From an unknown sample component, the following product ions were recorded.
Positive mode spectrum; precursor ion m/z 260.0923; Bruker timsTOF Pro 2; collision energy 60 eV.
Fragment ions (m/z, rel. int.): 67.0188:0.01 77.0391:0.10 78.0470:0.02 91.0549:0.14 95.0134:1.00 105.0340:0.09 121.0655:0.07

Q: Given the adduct [M+H]+, what is the neutral mass? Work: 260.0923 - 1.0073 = 259.0850 Da.
10 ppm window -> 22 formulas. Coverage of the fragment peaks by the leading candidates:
C7H13N7O2S -0.5 ppm, 100%
C14H13NO4 +2.2 ppm, 100%
C11H14FNO5 -2.2 ppm, 100%
C9H14ClN5O2 +5.5 ppm, 100%
Rather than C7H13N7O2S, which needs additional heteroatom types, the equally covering C14H13NO4 is selected (+2.2 ppm, RDBE 9).
Top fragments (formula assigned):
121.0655 C8H9O+, loss of C6H5NO3
105.0340 C7H5O+, loss of C7H9NO3
95.0134 C5H3O2+, loss of C9H11NO2
91.0549 C7H7+, loss of C7H7NO4; benzyl/tropylium
77.0391 C6H5+, loss of C8H9NO4; phenyl
Suggested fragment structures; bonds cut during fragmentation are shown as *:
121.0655 *C(=O)C(*)c1ccccc1
95.0134 *C(=O)c1ccoc1
91.0549 *C(*)c1ccccc1
77.0391 *c1ccccc1
So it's O=C(NC(C(=O)OC)c1ccccc1)c1ccoc1, which fits C14H13NO4.
